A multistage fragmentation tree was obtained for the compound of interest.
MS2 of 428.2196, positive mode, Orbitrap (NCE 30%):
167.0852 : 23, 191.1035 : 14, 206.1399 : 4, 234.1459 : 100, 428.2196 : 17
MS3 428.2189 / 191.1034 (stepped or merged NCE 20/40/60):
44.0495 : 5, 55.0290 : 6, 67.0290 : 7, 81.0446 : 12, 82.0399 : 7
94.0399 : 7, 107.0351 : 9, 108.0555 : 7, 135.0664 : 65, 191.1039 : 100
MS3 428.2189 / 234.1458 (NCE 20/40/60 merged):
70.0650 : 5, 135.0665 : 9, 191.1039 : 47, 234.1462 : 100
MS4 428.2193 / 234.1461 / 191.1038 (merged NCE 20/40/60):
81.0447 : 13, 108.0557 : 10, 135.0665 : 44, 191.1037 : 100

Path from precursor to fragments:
C24H26N7O+, minus C16H15NO gives C8H11N6+
C24H26N7O+, minus C14H10O gives C10H16N7+, minus C2H5N gives C8H11N6+
Precursor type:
[M+H]+
Which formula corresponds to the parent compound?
C24H25N7O
Annotation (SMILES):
c1cccc(-c2ccc(CC(=O)N3CCN(c4ncnc5c4nnn5CC)CC3)cc2)c1
